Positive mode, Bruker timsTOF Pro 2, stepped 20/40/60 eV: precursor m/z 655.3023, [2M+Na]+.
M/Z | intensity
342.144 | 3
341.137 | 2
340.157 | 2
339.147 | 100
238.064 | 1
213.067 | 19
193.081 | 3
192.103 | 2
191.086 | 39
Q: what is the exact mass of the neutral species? 316.1569. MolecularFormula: C13H24N4O3S. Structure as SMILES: CC(C)(C)c1nc(CN2CCCC(NS(C)(=O)=O)C2)no1.
